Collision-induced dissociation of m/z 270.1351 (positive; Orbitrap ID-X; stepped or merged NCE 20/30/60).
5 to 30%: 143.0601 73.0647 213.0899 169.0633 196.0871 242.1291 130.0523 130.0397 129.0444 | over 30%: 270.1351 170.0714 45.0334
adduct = [M+H]+
neutral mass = 269.1277
precursor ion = C14H16N5O+
fragments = 130.0523 C8H6N2+, 73.0647 C4H9O+, 45.0334 C2H5O+
formula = C14H15N5O
rdbe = 10
groups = benzene ring
smiles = CCOCCn1cc(-c2cnc3ccccc3n2)nn1
